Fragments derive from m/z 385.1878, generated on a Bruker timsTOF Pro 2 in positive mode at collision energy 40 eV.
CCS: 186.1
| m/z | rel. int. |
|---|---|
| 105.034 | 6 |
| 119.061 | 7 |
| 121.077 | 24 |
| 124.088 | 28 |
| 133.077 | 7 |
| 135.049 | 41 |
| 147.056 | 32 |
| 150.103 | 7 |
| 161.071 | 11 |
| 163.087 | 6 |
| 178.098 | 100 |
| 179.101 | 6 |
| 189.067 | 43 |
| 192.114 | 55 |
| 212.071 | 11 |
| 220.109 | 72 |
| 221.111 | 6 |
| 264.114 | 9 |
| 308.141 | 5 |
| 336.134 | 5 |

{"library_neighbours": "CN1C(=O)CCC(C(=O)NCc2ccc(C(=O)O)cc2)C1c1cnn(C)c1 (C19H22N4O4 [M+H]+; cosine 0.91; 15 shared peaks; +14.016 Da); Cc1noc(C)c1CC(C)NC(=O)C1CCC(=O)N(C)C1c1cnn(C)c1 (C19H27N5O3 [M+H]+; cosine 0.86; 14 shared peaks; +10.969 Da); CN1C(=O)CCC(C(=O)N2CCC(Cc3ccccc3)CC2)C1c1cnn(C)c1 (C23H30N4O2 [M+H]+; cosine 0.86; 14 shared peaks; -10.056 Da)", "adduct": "[M+H]+", "candidate_formulas": "C20H24N4O4 (+2.0 ppm), C18H26F2N4OS (+2.6 ppm), C10H28N10O2S2 (-8.6 ppm); 85 CHNOPSFCl formulas within 10 ppm", "formula": "C20H24N4O4", "precursor_ion": "C20H25N4O4+", "smiles": "N(C)(Cc1ccc(C(=O)O)cc1)C(=O)C1CCC(=O)N(C)C1c1cnn(C)c1", "name": "4-({N-methyl-1-[1-methyl-2-(1-methyl-1H-pyrazol-4-yl)-6-oxopiperidin-3-yl]formamido}methyl)benzoic acid"}
